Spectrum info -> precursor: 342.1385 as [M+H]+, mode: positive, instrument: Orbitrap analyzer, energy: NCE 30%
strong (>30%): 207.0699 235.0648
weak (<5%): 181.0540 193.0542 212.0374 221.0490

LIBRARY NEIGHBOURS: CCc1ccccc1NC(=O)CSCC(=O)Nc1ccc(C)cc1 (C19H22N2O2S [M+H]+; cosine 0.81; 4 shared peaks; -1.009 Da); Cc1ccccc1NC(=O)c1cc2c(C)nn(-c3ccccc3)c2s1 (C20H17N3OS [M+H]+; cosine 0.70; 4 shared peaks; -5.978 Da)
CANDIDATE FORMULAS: C9H21ClFN9S (-0.3 ppm), C17H19N5OS (+0.6 ppm), C15H21FN3O3P (+2.2 ppm), C8H19F4N5O5 (-3.0 ppm), C16H23NO5S (+4.5 ppm); 26 CHNOPSFCl formulas within 5 ppm
FORMULA: C17H19N5OS
FRAGMENTS: 235.0648 C10H11N4OS+, 221.0490 C9H9N4OS+, 207.0699 C9H11N4S+, 193.0542 C8H9N4S+, 181.0540 C7H9N4S+
RDBE: 11
GROUPS: amide; thioether; benzene ring; pyrimidine
SMILES: Cc1ccc(NC(=O)C(C)Sc2nc3nc(C)cc(C)n3n2)cc1
